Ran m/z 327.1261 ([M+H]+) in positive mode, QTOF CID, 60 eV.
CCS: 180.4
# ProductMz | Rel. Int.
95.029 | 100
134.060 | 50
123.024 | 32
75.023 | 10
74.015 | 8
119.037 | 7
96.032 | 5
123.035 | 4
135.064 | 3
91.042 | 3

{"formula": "C17H15FN4O2", "smiles": "COc1ccc(-c2nc(CNC(=O)c3cccc(F)c3)n[nH]2)cc1"}
